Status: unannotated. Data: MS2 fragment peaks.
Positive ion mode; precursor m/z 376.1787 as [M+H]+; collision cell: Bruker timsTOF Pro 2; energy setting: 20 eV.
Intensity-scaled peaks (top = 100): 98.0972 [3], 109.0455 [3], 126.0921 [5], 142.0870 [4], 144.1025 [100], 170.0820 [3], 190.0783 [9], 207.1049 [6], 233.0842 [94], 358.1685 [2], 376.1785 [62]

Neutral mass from [M+H]+: 376.1787 - 1.0073 = 375.1714 Da.
70 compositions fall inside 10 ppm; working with C18H22FN5O3 (+2.0 ppm; RDBE 10).
Diagnostic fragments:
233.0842 C11H10FN4O+, loss of C7H13NO2
207.1049 C10H12FN4+, loss of C8H11NO3
190.0783 C10H9FN3+, loss of C8H14N2O3
144.1025 C7H14NO2+, loss of C11H9FN4O
126.0921 C7H12NO+, loss of C11H11FN4O2
Fragment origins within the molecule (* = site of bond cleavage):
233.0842 *C(=O)NCc1ncn(Cc2cccc(F)c2)n1
207.1049 *NCc1ncn(Cc2cccc(F)c2)n1
190.0783 *Cc1ncn(Cc2cccc(F)c2)n1
144.1025 *N1CC(C)CC(C(=O)O)C1
Taken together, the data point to 1-[({1-[(3-fluorophenyl)methyl]-1H-1,2,4-triazol-3-yl}methyl)carbamoyl]-5-methylpiperidine-3-carboxylic acid (C18H22FN5O3; CC1CC(C(=O)O)CN(C(=O)NCc2ncn(Cc3cccc(F)c3)n2)C1).
